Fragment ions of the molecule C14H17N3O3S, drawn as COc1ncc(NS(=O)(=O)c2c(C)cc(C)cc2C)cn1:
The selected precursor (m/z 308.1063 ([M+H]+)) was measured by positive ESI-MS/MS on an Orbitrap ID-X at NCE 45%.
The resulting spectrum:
97.0393(4) "C4H5N2O+";98.0471(16);110.0345(10) "C4H4N3O+";124.0502(2) "C5H6N3O+";125.0579(100) "C5H7N3O+"
